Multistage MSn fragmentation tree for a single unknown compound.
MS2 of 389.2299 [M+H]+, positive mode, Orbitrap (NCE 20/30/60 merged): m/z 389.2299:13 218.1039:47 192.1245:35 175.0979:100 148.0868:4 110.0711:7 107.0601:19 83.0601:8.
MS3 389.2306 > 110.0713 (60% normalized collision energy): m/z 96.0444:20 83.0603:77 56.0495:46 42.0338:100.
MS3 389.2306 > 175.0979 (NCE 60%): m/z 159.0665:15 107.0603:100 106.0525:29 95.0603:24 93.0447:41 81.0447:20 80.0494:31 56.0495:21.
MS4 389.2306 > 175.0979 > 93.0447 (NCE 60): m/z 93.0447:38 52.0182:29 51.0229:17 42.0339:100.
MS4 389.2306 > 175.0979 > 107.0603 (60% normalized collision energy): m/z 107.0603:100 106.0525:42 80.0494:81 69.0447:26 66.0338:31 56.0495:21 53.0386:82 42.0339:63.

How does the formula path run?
C19H29N6O3+ -(C14H21N3O3)-> C5H8N3+
C19H29N6O3+ -(C10H18N2O3)-> C9H11N4+ -(C4H6N2)-> C5H5N2+
Which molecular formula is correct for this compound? C19H28N6O3. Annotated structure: CC(NC(=O)NC(c1nccn1C)c1nccn1C)C1CC(C(=O)O)C1(C)C.
